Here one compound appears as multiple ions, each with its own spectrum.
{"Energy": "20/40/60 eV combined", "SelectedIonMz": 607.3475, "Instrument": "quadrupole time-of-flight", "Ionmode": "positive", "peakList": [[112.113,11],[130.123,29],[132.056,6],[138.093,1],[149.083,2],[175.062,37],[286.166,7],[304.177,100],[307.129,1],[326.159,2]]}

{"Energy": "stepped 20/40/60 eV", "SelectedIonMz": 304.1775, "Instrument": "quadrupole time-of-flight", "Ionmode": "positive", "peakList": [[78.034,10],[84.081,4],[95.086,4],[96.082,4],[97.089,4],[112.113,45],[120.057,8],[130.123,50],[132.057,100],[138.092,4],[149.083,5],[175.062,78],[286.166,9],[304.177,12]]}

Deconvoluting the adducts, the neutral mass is 303.1701 from 607.3475 as [2M+H]+, 303.1702 from 304.1775 as [M+H]+.
Formula: C15H21N5O2
Fragments: from the [M+H]+ precursor, 175.062 C8H7N4O+, 132.057 C7H6N3+, 130.123 C7H16NO+, 112.113 C7H14N+, 78.034 C5H4N+
Smiles: CC(C)(O)C1CCCN1C(=O)NCc1nnc2ccccn12
